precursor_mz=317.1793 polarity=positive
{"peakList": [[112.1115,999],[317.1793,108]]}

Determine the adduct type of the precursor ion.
[M+H]+
State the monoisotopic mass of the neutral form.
316.1722
Molecular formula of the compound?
C17H24N4S
In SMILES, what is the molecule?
Cc1ccc(-c2nnc(SCCN3CCCCC3)n2C)cc1
Which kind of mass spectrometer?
Orbitrap ID-X
Collision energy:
NCE 20%
